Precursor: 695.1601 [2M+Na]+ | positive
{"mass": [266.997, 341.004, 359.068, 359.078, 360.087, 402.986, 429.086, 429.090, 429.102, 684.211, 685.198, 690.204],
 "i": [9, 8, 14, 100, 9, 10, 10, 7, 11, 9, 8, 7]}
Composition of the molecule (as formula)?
C12H15F3N4O2S
MS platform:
Bruker timsTOF Pro 2
Which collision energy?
20/40/60 eV combined
